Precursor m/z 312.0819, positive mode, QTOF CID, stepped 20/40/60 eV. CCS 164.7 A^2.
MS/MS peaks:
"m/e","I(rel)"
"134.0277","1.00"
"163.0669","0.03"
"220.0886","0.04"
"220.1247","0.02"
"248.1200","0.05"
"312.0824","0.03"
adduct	[M+H]+
formula	C13H14FN3O3S
smiles	Cc1ccc(-c2noc(CN3CCCS3(=O)=O)n2)c(F)c1
name	2-{[3-(2-fluoro-4-methylphenyl)-1,2,4-oxadiazol-5-yl]methyl}-1lambda6,2-thiazolidine-1,1-dione
